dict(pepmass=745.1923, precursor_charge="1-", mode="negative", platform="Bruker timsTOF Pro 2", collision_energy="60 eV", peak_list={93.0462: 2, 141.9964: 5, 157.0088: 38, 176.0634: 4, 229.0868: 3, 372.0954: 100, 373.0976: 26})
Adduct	[2M-H]-
Formula	C17H16FN5O2S
Fragments	176.0634 C9H7FN3-; 141.9964 C5H4NO2S-
Smiles	O=S(=O)(NC1CCc2nnc(-c3ccc(F)cc3)n2C1)c1cccnc1
